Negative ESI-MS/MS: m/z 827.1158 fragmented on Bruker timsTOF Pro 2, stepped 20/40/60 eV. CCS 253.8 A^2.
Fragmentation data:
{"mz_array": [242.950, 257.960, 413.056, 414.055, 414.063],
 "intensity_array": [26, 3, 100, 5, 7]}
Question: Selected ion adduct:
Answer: [2M-H]-
Question: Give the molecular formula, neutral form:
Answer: C15H18ClF3N2O4S
